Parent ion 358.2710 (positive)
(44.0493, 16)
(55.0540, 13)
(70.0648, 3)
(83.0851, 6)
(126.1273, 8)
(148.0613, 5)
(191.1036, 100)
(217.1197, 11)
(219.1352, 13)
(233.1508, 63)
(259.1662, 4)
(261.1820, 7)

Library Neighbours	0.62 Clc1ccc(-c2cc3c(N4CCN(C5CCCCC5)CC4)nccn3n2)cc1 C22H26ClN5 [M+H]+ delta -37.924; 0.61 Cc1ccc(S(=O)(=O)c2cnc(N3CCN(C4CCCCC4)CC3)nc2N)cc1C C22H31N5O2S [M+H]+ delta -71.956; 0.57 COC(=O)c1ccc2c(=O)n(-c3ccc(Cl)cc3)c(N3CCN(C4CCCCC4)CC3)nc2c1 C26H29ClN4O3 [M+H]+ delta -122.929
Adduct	[M+H]+
Formula	C19H31N7
Precursor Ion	C19H32N7+
Fragments	233.1508 C11H17N6+, 191.1036 C8H11N6+, 44.0493 C2H6N+
Name	6-(4-CYCLOHEXYLPIPERAZIN-1-YL)-1-METHYL-N-(PROPAN-2-YL)-1H-PYRAZOLO[3,4-D]PYRIMIDIN-4-AMINE
Smiles	CC(C)Nc1nc(N2CCN(C3CCCCC3)CC2)nc2c1cnn2C
Instrument	Orbitrap ID-X
Collision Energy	NCE 60%
